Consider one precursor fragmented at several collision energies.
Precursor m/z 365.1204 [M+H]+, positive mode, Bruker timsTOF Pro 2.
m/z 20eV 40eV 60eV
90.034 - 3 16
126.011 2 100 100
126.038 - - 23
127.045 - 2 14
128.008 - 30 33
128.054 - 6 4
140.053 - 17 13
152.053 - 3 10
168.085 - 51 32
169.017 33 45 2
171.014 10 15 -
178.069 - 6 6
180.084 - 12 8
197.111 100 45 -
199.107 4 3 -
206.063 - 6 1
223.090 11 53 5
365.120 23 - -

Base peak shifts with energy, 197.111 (C10H17N2S+) first, then 126.011 (C6H5ClN+) at the top of the ramp.
Annotate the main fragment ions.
223.090 C11H15N2OS+, 197.111 C10H17N2S+, 180.084 C10H14NS+, 169.017 C7H6ClN2O+, 168.085 C9H14NS+, 152.053 C8H10NS+, 140.053 C7H10NS+, 127.045 C6H9NS+
Which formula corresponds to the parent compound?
C17H21ClN4OS
Putative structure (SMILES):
CCc1csc(C2CCCN(C(=O)NCc3ccc(Cl)cn3)C2)n1
Chemical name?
N-[(5-chloropyridin-2-yl)methyl]-3-(4-ethyl-1,3-thiazol-2-yl)piperidine-1-carboxamide
